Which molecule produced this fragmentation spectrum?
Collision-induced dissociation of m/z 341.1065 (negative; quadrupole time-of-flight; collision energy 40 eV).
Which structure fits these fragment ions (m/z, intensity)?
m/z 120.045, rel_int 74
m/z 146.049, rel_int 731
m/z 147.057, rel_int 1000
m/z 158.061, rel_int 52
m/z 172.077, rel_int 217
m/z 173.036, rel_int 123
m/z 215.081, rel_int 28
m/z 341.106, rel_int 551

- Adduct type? [M-H]-
- Exact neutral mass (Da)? 342.1135
- Identify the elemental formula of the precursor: C19H18ClN2O2-
- Note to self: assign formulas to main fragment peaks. 173.036 C9H5N2O2-; 172.077 C11H10NO-; 158.061 C10H8NO-; 147.057 C8H7N2O-; 146.049 C8H6N2O-; 120.045 C7H6NO-
- Fragment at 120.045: C7H6NO-
- From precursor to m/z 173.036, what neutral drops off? C10H13Cl
- What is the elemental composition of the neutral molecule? C19H19ClN2O2
- SMILES: c1(Cl)ccc(CC(C)CC(=O)Nc2ccc3c(c2)CC(=O)N3)cc1
